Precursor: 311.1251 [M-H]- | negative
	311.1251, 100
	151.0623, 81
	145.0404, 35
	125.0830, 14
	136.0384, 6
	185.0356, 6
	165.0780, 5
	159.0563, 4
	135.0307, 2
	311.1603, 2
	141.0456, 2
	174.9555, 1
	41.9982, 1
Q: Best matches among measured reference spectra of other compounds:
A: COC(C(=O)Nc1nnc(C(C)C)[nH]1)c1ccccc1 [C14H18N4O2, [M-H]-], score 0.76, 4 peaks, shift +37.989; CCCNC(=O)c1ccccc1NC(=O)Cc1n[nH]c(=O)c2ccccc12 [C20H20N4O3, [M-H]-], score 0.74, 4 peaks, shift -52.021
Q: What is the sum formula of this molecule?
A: C15H16N6O2
Q: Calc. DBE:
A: 11
Q: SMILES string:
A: CC(C)c1nc(NC(=O)Cn2cnc3ccccc3c2=O)n[nH]1
Q: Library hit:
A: N-(5-isopropyl-1H-1,2,4-triazol-3-yl)-2-(4-oxo-3(4H)-quinazolinyl)acetamide
Q: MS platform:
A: Orbitrap ID-X
Q: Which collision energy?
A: NCE 20/45/60 merged
